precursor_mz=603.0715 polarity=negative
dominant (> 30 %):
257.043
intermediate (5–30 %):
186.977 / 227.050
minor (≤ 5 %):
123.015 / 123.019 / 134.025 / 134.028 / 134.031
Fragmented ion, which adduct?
[2M-H]-
Q: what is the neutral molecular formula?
C11H14N2O4S2
Key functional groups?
carboxylic acid; sulfonamide; thioether; pyridine; pyrrolidine
Putative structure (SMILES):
O=C(O)CSc1ccc(S(=O)(=O)N2CCCC2)cn1
MS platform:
Bruker timsTOF Pro 2
Energy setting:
40 eV
Collision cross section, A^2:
216.1
